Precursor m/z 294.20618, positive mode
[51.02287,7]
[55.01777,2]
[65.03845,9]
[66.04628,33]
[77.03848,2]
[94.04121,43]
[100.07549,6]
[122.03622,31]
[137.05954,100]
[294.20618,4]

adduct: [M+H]+
candidate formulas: C15H29F2NS (+0.1 ppm), C17H27NO3 (-0.6 ppm), C14H28FNO4 (-4.5 ppm); 7 CHNOPSFCl formulas within 5 ppm
formula: C17H27NO3
fragments: 137.05954 C8H9O2+; 94.04121 C6H6O+; 66.04628 C5H6+
diagnostic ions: 77.03848 = phenyl
name: Nonivamide
smiles: CCCCCCCCC(=O)NCc1ccc(O)c(OC)c1
main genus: Capsicum
instrument: Orbitrap ID-X, MSn scans merged into one pseudo-MS2
collision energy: stepped or merged NCE 15/20/40/45/60
